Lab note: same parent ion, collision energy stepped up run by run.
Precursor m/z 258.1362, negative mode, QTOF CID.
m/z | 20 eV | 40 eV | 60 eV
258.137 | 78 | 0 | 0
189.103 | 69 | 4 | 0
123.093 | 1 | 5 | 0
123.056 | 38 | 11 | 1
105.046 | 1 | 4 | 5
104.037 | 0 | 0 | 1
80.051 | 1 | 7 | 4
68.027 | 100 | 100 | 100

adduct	[M-H]-
fragments	189.103 C11H13N2O-, 123.056 C6H7N2O-, 68.027 C2H2N3-
formula	C13H17N5O
smiles	Cc1cc[nH]c1C(=O)N1CCCC1Cn1ccnn1
